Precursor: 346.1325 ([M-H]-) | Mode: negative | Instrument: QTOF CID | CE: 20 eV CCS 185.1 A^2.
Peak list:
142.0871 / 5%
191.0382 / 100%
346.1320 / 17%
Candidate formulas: C18H22ClN3O2 (-0.8 ppm), C11H22ClN9S (-2.8 ppm), C13H19F6N3O (-10.0 ppm); 63 CHNOPSFCl formulas within 10 ppm. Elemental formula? C18H22ClN3O2. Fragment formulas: 191.0382 C10H8ClN2-; 142.0871 C7H12NO2-. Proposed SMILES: O=C(CCC1CCOC1)NCC(c1ccc(Cl)cc1)n1ccnc1.
